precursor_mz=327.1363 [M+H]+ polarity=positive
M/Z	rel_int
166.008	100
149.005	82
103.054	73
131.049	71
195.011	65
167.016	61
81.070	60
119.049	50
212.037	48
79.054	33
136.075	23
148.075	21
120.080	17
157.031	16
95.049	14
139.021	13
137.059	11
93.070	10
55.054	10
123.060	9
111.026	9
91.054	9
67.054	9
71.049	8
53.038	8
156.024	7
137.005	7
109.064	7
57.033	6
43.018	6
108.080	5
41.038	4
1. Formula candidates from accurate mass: C9H23N6O3PS (+0.1 ppm), C13H24FO6P (-1.3 ppm), C14H24ClFO5 (-1.9 ppm), C15H22N2O4S (-3.1 ppm); 27 CHNOPSFCl formulas within 5 ppm
2. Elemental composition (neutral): C15H22N2O4S
3. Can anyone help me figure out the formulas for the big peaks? 195.011 C9H7O3S+, 166.008 C8H6O2S+, 149.005 C8H5OS+, 131.049 C9H7O+, 103.054 C8H7+
4. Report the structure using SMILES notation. O1CCCC(NC(=O)c2cc(C)c(C)c(S(N)(=O)=O)c2)CC1
5. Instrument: Orbitrap ID-X
6. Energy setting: NCE 60%
